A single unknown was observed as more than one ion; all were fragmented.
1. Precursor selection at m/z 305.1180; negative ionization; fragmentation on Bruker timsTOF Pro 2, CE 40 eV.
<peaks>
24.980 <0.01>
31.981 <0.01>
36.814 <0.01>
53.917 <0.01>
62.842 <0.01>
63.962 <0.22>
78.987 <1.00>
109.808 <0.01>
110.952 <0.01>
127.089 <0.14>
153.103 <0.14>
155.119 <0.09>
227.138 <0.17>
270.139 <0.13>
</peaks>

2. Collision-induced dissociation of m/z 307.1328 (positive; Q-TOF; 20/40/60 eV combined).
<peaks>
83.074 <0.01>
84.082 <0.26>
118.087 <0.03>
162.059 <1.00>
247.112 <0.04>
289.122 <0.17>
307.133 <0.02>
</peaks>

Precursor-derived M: 306.1253 from 305.1180 as [M-H]-; 306.1255 from 307.1328 as [M+H]+.
1. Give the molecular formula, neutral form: C12H22N2O5S
2. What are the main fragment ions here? from the [M-H]- precursor, 155.119 C8H15N2O-; 153.103 C8H13N2O-; 127.089 C6H11N2O-; 78.987 CH3O2S-; 63.962 O2S-
3. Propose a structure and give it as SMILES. CCN(CCC(=O)O)C(=O)C1CCCCN1S(C)(=O)=O
